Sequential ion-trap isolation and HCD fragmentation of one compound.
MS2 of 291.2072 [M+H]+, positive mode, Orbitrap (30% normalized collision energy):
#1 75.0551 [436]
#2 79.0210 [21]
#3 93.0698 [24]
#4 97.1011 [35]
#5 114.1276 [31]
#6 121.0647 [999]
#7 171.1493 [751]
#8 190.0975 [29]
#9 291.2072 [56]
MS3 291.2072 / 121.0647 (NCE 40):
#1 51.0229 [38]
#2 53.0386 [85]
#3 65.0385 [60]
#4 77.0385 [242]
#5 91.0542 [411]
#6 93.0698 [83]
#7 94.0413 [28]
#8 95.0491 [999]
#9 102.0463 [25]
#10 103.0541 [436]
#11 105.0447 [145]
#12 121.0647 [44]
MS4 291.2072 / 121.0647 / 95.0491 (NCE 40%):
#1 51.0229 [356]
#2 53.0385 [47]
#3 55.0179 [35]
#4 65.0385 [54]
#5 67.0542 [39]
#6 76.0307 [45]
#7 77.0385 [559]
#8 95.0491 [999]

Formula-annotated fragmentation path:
C17H27N2O2+, minus C9H18N2O gives C8H9O+, minus C2H2 gives C6H7O+
{"formula": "C17H26N2O2", "smiles": "CC(c1cccc(O)c1)N(C)C(=O)NC1CCCCCC1"}
